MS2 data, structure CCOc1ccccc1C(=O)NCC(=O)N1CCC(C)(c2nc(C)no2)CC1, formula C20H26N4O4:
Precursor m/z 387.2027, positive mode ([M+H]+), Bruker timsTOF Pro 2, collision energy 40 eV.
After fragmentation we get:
    149.061 100 "C9H9O2+"
    121.066 39 "C8H9O+"
    182.130 39 "C9H16N3O+"
    121.029 19 "C7H5O2+"
    131.050 8 "C9H7O+"
    98.097 4 "C6H12N+"
    206.082 3 "C11H12NO3+"
    93.071 2 "C7H9+"
    103.055 2 "C8H7+"
CCS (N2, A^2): 195.3
